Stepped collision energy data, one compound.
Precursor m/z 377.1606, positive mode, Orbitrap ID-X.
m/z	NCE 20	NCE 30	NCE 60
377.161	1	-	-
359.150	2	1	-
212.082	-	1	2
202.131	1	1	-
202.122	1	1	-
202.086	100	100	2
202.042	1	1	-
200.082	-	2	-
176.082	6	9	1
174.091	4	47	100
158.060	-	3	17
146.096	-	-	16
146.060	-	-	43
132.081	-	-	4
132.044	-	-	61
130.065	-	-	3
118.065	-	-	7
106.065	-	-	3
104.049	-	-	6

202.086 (C12H12NO2+) is most intense at low collision energy but is overtaken by 174.091 (C11H12NO+) at high collision energy.
Adduct	[M+H]+
Formula	C21H20N4O3
Smiles	C1(=O)Nc2ccccc2CC1CCC(=O)Nc1c(-c2ccccc2)[nH][nH]c1=O
Name	3-(2-oxo-1,2,3,4-tetrahydroquinolin-3-yl)-N-(3-oxo-5-phenyl-2,3-dihydro-1H-pyrazol-4-yl)propanamide
